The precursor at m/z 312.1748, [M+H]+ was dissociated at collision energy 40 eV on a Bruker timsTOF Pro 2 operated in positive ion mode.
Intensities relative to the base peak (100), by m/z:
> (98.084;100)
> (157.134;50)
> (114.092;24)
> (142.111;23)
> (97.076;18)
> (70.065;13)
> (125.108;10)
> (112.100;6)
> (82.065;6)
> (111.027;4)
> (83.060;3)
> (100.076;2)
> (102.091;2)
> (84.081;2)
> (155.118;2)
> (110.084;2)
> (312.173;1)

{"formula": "C15H25N3O2S", "smiles": "COCCN1CCN(CC(=O)NCCc2ccsc2)CC1"}
